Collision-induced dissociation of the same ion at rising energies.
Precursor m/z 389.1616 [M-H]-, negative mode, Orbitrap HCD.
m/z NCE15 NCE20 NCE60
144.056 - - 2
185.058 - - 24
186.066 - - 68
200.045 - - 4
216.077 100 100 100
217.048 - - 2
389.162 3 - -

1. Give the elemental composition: C22H22N4O3
2. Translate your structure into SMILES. COCc1cc(=O)n(CC(=O)Nc2ccc3c(c2)CCC3)c(-c2ccncc2)n1
